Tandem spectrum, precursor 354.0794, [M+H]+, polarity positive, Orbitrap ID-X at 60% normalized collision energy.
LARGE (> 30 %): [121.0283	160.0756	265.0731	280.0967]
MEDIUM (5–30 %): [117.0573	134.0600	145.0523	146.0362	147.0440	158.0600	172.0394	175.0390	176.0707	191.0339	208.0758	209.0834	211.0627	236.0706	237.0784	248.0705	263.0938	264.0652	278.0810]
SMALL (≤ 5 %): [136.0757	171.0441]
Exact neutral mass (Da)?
353.0722
Which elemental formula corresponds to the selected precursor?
C19H16NO4S+
Can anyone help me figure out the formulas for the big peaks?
280.0967 C17H14NO3+; 265.0731 C16H11NO3+; 248.0705 C16H10NO2+; 237.0784 C15H11NO2+; 236.0706 C15H10NO2+; 160.0756 C10H10NO+; 145.0523 C9H7NO+; 121.0283 C7H5O2+
m/z 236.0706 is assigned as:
C15H10NO2+
Proposed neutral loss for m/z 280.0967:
C2H2OS
What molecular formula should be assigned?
C19H15NO4S
How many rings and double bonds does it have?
13
Predicted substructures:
lactam, ketone, methoxy, thioether, benzene ring
Identify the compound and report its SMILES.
COc1ccc(N2C=C3C(=O)c4ccccc4OC3SCC2=O)cc1
